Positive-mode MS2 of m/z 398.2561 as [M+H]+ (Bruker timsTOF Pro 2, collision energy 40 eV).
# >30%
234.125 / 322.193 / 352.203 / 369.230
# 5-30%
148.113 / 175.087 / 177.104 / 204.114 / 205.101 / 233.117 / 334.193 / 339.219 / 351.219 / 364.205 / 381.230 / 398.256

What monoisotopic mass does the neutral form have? 397.2478
Neutral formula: C22H31N5O2
List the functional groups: amide, primary amine, secondary amine, benzene ring, imidazole
Resolved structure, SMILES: C(=O)(Cn1cnc2c1CCNC21CCOCC1)NCC(N)c1ccccc1CC
Identity: N-[2-amino-2-(2-ethylphenyl)ethyl]-2-{1,5,6,7-tetrahydrospiro[imidazo[4,5-c]pyridine-4,4'-oxan]-1-yl}acetamide
